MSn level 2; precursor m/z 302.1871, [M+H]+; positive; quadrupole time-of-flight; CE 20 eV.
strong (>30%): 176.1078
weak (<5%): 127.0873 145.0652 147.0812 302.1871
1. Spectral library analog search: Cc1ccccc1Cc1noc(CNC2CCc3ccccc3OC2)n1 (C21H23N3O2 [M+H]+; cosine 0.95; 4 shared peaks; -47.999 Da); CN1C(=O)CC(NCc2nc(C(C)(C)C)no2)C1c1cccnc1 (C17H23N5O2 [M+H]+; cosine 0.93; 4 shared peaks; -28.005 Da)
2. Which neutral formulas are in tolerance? C14H24FN3O3 (-1.1 ppm), C9H25ClFN7O (+1.7 ppm), C17H23N3O2 (+2.6 ppm); 15 CHNOPSFCl formulas within 10 ppm
3. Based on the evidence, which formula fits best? C17H23N3O2
4. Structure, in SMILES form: CC(C)(C)c1noc(CNC2CCc3ccccc3OC2)n1
